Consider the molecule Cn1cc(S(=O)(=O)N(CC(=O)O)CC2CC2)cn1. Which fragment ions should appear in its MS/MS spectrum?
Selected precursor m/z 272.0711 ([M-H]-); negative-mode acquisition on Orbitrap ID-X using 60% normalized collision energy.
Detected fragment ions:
m/z | intensidad | asignación
:--- | :--- | :---
54.0344 | 11 | C3H4N-
81.0453 | 100 | C4H5N2-
125.0351 | 5 | 
145.0071 | 17 | C4H5N2O2S-
